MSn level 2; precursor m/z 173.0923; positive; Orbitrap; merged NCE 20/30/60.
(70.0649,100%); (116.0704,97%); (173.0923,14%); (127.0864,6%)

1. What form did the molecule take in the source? [M+H]+
2. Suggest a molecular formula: C7H12N2O3
3. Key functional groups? carboxylic acid, amide, primary amine, pyrrolidine
4. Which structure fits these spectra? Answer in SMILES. NCC(=O)N1CCCC1C(=O)O
5. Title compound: Glycyl-L-proline
6. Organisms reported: Homo sapiens
